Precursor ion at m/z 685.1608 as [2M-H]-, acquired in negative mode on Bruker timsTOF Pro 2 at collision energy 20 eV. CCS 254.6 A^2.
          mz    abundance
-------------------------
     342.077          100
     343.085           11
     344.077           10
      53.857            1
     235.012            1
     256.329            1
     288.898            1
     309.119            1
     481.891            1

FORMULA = C16H14ClN5O2
